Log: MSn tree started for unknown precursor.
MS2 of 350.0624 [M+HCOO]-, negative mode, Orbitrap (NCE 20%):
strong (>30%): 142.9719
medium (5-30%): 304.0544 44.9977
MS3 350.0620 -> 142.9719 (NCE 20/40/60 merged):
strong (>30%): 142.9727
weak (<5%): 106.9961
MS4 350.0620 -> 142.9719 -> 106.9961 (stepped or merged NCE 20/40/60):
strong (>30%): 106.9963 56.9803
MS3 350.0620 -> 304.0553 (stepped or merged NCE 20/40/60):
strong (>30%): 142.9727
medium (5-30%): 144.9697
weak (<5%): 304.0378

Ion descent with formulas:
C17H17ClNO3S- -(C11H13NO3)-> C6H4ClS- -(ClH)-> C6H3S-
C17H17ClNO3S- -(CH2O2)-> C16H15ClNOS-
FORMULA: C16H16ClNOS
SMILES: Cc1ccc(NC(=O)CCSc2ccc(Cl)cc2)cc1
